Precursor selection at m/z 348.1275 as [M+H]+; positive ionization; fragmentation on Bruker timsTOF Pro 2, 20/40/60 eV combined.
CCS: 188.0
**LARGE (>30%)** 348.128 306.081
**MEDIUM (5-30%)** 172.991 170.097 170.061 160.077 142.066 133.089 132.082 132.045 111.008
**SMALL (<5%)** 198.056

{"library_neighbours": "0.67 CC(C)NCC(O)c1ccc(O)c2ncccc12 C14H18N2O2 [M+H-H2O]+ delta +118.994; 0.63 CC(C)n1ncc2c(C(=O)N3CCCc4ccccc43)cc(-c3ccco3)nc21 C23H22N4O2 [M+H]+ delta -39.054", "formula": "C18H21NO4S", "fragments": "306.081 C15H16NO4S+; 172.991 C6H5O4S+; 133.089 C9H11N+; 132.082 C9H10N+; 132.045 C8H6NO+", "smiles": "CC(C)c1ccc2c(c1)CCCN2C(=O)c1ccc(S(C)(=O)=O)o1"}
